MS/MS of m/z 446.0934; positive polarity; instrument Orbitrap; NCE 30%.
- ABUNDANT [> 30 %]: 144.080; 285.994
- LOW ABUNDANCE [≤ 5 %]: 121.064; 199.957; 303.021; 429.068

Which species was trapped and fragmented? [M+H]+. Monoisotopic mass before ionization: 445.0863. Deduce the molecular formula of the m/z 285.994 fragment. C11H9ClNO4S+. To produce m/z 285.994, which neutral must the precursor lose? C10H12N2. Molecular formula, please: C21H20ClN3O4S. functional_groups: amide, lactam, sulfonamide, benzene ring, indole, aryl chloride. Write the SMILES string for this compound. CC1CS(=O)(=O)N(c2ccc(C(=O)NCCc3c[nH]c4ccccc34)c(Cl)c2)C1=O.
